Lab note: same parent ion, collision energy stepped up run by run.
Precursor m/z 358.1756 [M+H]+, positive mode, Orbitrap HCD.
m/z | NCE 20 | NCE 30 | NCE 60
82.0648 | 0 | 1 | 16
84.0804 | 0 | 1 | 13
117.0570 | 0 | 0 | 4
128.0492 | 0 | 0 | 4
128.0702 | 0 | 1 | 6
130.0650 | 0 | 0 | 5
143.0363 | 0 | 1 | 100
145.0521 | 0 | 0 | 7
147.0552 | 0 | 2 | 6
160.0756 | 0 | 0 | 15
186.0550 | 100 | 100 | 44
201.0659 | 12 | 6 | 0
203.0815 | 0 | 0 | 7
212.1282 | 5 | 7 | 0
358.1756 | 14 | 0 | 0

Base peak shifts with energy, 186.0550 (C11H8NO2+) first, then 143.0363 (C9H5NO+) at the top of the ramp.
fragments: 201.0659 C11H9N2O2+; 186.0550 C11H8NO2+; 160.0756 C10H10NO+; 143.0363 C9H5NO+; 84.0804 C5H10N+; 82.0648 C5H8N+
formula: C19H23N3O4
smiles: CCOC(=O)N1CCC(NC(=O)c2c(OC)cnc3ccccc23)CC1
